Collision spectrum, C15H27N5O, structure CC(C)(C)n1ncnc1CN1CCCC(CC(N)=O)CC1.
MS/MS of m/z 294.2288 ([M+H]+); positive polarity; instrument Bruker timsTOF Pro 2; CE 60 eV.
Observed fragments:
95.0858 [1000](C7H11+)  124.1126 [820](C8H14N+)  81.0702 [806](C6H9+)  110.0968 [761](C7H12N+)  79.0546 [745](C6H7+)  123.0809 [503](C8H11O+)  98.0969 [427](C6H12N+)  84.0810 [404](C5H10N+)
